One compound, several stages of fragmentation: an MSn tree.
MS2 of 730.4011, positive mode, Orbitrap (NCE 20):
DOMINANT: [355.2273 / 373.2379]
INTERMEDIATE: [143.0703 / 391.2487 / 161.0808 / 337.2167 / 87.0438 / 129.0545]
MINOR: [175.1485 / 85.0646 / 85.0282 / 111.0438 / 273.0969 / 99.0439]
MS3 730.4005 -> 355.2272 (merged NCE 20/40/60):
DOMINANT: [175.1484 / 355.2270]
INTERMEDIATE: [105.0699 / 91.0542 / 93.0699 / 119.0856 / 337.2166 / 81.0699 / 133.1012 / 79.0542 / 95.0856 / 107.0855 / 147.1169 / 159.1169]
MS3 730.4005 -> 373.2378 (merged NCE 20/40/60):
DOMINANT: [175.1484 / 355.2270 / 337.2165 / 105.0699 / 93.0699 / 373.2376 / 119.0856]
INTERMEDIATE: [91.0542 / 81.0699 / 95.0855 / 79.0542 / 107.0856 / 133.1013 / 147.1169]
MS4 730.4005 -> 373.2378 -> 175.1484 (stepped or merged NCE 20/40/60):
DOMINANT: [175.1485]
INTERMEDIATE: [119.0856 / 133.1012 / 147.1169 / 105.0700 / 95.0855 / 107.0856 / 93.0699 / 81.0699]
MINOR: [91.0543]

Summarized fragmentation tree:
C36H60NO14+ -(C13H29NO11)-> C23H31O3+
C36H60NO14+ -(C13H27NO10)-> C23H33O4+ -(C10H14O4)-> C13H19+
Precursor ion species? [M+NH4]+. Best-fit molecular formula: C36H56O14. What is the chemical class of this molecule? Steroid lactones. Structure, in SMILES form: COC1C(O)C(OC2CC(O)C3(C)C(CCC4C3CCC3(C)C(C5=CC(=O)OC5)CCC43O)C2)OC(C)C1OC1OC(CO)C(O)C(O)C1O. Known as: Acobioside a. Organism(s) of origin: Acokanthera oblongifolia.
